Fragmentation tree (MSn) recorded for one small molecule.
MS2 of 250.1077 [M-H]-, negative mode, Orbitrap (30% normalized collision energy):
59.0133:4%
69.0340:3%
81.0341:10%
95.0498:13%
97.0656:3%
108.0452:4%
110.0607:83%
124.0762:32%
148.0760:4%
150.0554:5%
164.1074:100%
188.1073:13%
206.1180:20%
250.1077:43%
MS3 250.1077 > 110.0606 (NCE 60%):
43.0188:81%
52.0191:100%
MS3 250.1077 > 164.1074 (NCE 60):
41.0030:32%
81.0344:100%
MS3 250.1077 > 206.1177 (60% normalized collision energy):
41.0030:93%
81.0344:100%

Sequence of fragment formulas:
C13H16NO4- -(C7H8O3)-> C6H8NO-
C13H16NO4- -(C3H2O3)-> C10H14NO-
C13H16NO4- -(CO2)-> C12H16NO2-
{"formula": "C13H17NO4", "smiles": "C1(C(=O)O)CCCCN1C(=O)c1oc(C)cc1C"}
